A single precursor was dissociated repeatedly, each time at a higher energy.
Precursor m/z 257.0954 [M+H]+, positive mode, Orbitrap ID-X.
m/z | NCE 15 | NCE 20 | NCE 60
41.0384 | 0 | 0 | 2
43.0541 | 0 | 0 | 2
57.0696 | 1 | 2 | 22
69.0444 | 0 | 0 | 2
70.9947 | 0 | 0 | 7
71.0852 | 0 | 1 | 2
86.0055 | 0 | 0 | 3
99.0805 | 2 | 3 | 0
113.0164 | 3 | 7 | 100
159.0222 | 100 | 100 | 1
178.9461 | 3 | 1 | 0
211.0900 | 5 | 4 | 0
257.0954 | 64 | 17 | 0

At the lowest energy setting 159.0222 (C5H7N2O2S+) is the base peak; at the highest, 113.0164 (C4H5N2S+) is.
FRAGMENTS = 159.0222 C5H7N2O2S+; 113.0164 C4H5N2S+; 57.0696 C4H9+
FORMULA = C11H16N2O3S
SMILES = CC(C)(C)CC(=O)Nc1nc(CC(=O)O)cs1
